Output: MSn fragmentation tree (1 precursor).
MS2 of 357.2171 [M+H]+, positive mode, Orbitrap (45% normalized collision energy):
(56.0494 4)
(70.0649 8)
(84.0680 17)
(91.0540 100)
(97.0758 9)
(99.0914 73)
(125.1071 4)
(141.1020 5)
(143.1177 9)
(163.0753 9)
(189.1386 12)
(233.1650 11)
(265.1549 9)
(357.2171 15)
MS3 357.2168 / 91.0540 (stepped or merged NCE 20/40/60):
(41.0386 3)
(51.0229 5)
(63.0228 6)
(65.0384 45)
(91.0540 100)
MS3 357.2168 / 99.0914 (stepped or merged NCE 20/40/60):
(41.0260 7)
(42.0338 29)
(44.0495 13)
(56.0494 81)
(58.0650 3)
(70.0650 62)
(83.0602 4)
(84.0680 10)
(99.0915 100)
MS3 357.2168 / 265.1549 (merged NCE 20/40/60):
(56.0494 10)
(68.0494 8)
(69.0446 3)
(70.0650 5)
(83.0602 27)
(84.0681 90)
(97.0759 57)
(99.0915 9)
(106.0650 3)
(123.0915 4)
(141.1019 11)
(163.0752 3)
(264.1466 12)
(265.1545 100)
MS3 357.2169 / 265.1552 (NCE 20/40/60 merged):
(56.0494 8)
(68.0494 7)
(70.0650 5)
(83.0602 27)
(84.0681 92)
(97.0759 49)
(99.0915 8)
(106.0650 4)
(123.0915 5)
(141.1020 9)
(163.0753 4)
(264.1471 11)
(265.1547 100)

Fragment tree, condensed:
C21H29N2O3+, minus C14H22N2O3 gives C7H7+
C21H29N2O3+, minus C16H18O3 gives C5H11N2+
C21H29N2O3+, minus C7H8 gives C14H21N2O3+
C21H29N2O3+, minus C7H8 gives C14H21N2O3+
Which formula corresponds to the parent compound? C21H28N2O3. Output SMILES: COc1cccc(OCC(O)CN2CCN(Cc3ccccc3)CC2)c1. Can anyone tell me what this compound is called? 1-(4-benzyl-1-piperazinyl)-3-(3-methoxyphenoxy)-2-propanol.
